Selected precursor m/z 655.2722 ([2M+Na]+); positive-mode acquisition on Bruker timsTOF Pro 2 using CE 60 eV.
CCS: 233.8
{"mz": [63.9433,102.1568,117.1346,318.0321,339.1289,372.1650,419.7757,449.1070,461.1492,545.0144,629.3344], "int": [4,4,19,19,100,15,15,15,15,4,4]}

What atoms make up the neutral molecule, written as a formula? C17H20N2O4.
